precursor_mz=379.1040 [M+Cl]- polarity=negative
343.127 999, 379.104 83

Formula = C16H19F3N2O3
Fragments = 343.127 C16H18F3N2O3-
Smiles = CC(C)(C)OC(=O)N1CC(C(=O)Nc2cccc(C(F)(F)F)c2)C1
Instrument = Orbitrap ID-X
Collision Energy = NCE 15%
